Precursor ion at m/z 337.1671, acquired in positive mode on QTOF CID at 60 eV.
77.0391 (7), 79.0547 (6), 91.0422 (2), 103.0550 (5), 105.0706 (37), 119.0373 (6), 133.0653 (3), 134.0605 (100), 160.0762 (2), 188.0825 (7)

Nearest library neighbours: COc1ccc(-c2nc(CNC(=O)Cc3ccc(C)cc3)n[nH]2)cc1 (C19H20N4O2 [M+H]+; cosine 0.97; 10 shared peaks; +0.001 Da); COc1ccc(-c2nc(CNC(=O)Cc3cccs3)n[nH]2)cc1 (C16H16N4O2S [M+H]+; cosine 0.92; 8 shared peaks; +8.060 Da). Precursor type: [M+H]+. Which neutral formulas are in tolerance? C8H23ClF2N8O2 (-0.7 ppm), C19H20N4O2 (+3.6 ppm), C10H23F3N4O5 (-6.6 ppm); 41 CHNOPSFCl formulas within 10 ppm. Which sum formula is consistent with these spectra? C19H20N4O2. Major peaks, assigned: 188.0825 C10H10N3O+, 134.0605 C8H8NO+, 105.0706 C8H9+, 79.0547 C6H7+, 77.0391 C6H5+. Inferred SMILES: COc1ccc(-c2nc(CNC(=O)Cc3ccccc3C)n[nH]2)cc1.
